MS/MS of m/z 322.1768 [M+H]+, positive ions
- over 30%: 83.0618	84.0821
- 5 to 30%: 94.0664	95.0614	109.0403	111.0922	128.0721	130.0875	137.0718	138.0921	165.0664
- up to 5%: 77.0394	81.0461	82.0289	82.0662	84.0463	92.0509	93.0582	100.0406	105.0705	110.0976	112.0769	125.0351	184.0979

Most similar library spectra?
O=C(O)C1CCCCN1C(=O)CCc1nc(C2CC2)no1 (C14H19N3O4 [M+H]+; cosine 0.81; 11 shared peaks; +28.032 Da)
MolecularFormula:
C16H23N3O4
Key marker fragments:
84.0821 = tetrahydropyridinium (piperidine type)
Identify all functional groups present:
carboxylic acid; amide; piperidine
SMILES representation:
O=C(O)C1CCCCN1C(=O)CCc1nc(C2CCCC2)no1
Instrument:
Bruker timsTOF Pro 2
Which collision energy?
60 eV
CCS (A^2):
176.8
